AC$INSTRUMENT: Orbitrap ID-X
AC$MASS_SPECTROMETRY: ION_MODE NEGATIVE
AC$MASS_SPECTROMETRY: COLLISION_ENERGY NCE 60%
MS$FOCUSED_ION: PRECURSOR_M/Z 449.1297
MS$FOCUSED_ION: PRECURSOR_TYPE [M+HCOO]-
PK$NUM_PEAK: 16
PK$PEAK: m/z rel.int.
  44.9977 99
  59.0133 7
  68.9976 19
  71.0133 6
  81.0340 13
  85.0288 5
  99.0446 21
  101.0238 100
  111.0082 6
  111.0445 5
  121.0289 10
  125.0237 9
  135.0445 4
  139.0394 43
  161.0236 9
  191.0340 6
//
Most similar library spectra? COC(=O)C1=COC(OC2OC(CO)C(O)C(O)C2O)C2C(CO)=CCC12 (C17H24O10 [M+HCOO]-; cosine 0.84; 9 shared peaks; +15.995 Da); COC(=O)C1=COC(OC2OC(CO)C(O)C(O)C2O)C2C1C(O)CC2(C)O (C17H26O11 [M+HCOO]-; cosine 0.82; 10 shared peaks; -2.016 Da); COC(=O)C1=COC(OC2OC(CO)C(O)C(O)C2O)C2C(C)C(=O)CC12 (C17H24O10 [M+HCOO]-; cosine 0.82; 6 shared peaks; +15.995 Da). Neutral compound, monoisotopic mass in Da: 404.1319. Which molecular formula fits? C17H24O11. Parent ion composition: C18H25O13-. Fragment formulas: 161.0236 C9H5O3-; 139.0394 C7H7O3-; 121.0289 C7H5O2-; 101.0238 C4H5O3-; 99.0446 C5H7O2-; 81.0340 C5H5O-; 68.9976 C3HO2-; 44.9977 CHO2-. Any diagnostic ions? 59.0133 = acetate or sugar cross-ring ion. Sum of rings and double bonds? 6. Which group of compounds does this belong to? Lipids and lipid-like molecules > Prenol lipids > Terpene glycosides. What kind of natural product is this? Terpenoids > Monoterpenoids > Iridoids monoterpenoids. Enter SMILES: COC(=O)C1=COC(OC2OC(CO)C(O)C(O)C2O)C2C(CO)=CC(O)C12. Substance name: Feretoside. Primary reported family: Rubiaceae.
